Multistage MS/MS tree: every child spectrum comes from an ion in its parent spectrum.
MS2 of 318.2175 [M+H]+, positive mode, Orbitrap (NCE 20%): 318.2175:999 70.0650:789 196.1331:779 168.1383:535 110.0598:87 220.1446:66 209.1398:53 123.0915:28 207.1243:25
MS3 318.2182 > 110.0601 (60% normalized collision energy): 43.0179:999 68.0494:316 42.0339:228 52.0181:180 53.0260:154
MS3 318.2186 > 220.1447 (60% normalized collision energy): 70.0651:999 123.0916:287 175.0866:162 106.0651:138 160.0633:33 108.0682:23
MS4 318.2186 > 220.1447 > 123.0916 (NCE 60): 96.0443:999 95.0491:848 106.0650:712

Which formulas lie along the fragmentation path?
C18H28N3O2+ -(C12H20N2O)-> C6H8NO+
C18H28N3O2+ -(C6H10O)-> C12H18N3O+ -(C5H7NO)-> C7H11N2+
Q: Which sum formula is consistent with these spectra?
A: C18H27N3O2
Q: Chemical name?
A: 1-(3,3-dimethylbutanoyl)-N-(3-ethylpyridin-2-yl)pyrrolidine-2-carboxamide
Q: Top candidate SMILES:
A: CCc1cccnc1NC(=O)C1CCCN1C(=O)CC(C)(C)C
